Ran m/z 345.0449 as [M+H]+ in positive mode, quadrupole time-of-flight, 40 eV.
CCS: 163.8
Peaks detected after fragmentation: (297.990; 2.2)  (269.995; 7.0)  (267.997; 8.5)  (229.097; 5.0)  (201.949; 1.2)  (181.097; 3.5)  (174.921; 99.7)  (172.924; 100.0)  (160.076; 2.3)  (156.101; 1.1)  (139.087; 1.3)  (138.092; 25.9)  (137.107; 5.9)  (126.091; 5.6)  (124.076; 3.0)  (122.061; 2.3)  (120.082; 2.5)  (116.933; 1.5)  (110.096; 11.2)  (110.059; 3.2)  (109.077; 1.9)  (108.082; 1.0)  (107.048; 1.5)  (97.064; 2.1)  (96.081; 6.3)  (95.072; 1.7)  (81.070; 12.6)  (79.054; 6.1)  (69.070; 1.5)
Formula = C13H17BrN2O4
Groups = amide, alcohol, piperidine, furan, aryl bromide
Smiles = C1CCN(C(=O)c2occc2Br)CC1(O)CC(=O)NC
